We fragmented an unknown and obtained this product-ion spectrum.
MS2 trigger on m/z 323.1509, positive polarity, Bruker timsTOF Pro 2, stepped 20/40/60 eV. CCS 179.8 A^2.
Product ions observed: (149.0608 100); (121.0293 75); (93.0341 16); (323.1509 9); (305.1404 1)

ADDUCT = [M+H]+
FORMULA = C18H18N4O2
SMILES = CCOc1ccc(C(=O)Nc2ccccc2-c2nncn2C)cc1
